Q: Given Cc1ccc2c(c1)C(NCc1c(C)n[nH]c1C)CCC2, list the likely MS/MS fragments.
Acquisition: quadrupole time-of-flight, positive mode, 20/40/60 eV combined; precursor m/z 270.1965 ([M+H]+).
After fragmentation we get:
[91.0548, 3] [C7H7+]  [105.0702, 23] [C8H9+]  [109.0764, 33] [C6H9N2+]
[115.0547, 7] [C9H7+]  [117.0702, 6] [C9H9+]  [126.1030, 21] [C6H12N3+]
[128.0625, 4] [C10H8+]  [129.0703, 8] [C10H9+]  [130.0780, 16] [C10H10+]
[143.0857, 3] [C11H11+]  [145.1015, 100] [C11H13+]
CCS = 251.2
